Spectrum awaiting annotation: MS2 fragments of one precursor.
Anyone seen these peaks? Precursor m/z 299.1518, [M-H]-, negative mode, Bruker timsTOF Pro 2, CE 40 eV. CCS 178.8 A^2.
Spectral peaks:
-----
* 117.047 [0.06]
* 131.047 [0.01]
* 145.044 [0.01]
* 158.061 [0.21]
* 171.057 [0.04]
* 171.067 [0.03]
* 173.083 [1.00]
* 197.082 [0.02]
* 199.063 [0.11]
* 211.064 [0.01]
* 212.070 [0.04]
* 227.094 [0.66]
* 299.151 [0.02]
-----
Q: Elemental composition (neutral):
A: C16H20N4O2
Q: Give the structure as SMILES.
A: c1nnc(-c2cccc(NC(=O)C(C)OCC3CC3)c2)n1C
Q: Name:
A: 2-(cyclopropylmethoxy)-N-[3-(4-methyl-4H-1,2,4-triazol-3-yl)phenyl]propanamide
